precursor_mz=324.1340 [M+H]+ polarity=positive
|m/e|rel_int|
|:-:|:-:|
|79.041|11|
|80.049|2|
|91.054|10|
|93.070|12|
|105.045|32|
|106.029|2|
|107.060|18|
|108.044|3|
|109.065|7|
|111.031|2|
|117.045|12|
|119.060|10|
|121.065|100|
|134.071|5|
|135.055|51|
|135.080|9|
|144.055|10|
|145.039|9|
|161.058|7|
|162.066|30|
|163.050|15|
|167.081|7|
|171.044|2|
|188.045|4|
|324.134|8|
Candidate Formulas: C18H17N3O3 (-0.8 ppm), C10H19ClFN7O2 (-1.7 ppm), C12H18N7O2P (+2.4 ppm), C12H23Cl2N5O (-3.8 ppm); 21 CHNOPSFCl formulas within 5 ppm
Formula: C18H17N3O3
Fragments: 162.066 C8H8N3O+, 121.065 C8H9O+, 117.045 C7H5N2+, 93.070 C7H9+, 79.041 C5H5N+
Diagnostic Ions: 91.054 = benzyl/tropylium
Groups: amide; methoxy; benzene ring; pyridine
Name: 3-(2-METHOXYPHENYL)-N-[3-(PYRIDIN-3-YL)-1,2-OXAZOL-5-YL]PROPANAMIDE
Smiles: c1(NC(=O)CCc2ccccc2OC)cc(-c2cccnc2)no1
Instrument: Orbitrap ID-X
Collision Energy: NCE 45%
